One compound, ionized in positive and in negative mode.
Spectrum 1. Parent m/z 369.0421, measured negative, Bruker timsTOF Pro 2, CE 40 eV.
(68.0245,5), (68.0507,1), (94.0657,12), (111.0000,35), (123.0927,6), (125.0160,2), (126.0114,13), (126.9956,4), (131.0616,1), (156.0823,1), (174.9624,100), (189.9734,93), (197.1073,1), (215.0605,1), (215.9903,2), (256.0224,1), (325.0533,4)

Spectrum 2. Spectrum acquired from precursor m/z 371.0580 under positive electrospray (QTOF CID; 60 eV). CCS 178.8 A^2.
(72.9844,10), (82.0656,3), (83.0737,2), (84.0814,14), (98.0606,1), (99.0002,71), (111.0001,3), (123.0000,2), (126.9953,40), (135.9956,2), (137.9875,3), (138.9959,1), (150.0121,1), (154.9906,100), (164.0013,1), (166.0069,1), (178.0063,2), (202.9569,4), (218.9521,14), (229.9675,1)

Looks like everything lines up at 370.0494 from 369.0421 as [M-H]-; 370.0507 from 371.0580 as [M+H]+ neutral.
FORMULA: C14H15ClN4O4S
FRAGMENTS: from the [M-H]- precursor, 189.9734 C6H5ClNO2S-, 174.9624 C6H4ClO2S-, 123.0927 C7H11N2-, 111.0000 C6H4Cl-, 68.0245 C2H2N3-
SMILES: O=C(O)c1ccc(Cl)cc1S(=O)(=O)N1CCCC(n2ccnn2)C1
